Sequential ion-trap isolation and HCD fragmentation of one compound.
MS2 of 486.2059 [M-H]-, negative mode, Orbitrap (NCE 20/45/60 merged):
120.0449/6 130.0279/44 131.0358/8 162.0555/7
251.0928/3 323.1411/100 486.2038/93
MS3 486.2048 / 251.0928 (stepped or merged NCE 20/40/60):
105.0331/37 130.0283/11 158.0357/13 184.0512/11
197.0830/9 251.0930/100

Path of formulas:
C26H25FN7O2-, minus C12H14FN3O gives C14H11N4O-
FORMULA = C26H26FN7O2
CLASS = Organoheterocyclic compounds > Diazinanes > Piperazines
NAME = Avitinib
SMILES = C=CC(=O)Nc1cccc(Oc2nc(Nc3ccc(N4CCN(C)CC4)c(F)c3)nc3[nH]ccc23)c1
